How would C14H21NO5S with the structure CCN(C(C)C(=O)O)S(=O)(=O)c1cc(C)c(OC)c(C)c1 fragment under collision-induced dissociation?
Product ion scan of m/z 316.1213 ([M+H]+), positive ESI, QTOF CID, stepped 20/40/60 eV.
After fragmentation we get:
# ≤ 5 %
201.0395, 151.0754, 120.0563 [C8H8O+], 116.0707 [C5H10NO2+], 115.0560, 107.0860 [C8H11+]
# 5–30 %
270.1167 [C13H20NO3S+], 135.0809 [C9H11O+], 103.0551 [C8H7+], 91.0546 [C7H7+]
# > 30 %
199.0428 [C9H11O3S+], 105.0701 [C8H9+], 79.0542, 77.0388 [C6H5+], 72.0810 [C4H10N+]
CCS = 166.9
